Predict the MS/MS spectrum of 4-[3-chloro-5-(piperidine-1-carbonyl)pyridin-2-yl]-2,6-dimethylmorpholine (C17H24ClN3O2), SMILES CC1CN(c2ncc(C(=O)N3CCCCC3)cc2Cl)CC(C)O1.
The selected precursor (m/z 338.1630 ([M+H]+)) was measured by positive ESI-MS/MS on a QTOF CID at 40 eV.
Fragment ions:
84.0815  11, 155.0017  10, 195.0331  14, 197.0482  100, 253.0744  59, 255.0903  10, 280.1217  78, 338.1638  16
